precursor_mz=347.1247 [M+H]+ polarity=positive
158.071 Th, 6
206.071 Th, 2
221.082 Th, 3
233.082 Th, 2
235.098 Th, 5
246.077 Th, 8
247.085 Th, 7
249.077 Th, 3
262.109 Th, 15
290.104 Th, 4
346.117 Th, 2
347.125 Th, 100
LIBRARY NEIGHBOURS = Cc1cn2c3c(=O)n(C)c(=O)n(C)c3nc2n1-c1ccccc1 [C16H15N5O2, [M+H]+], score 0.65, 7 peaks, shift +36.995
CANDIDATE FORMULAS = C11H24Cl2N4O4 (-0.1 ppm), C18H14N6O2 (-1.2 ppm), C8H20F2N8OS2 (+1.4 ppm), C12H20Cl2N8 (-4.0 ppm), C9H23ClN6O4S (-4.6 ppm); 44 CHNOPSFCl formulas within 5 ppm
FORMULA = C18H14N6O2
SMILES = Cn1c(=O)c2nc(-c3ccccn3)c(-c3ccccn3)nc2n(C)c1=O
NAME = 1,3-dimethyl-6,7-di(2-pyridinyl)-2,4(1H,3H)-pteridinedione
INSTRUMENT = Orbitrap ID-X
COLLISION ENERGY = NCE 20/60 merged
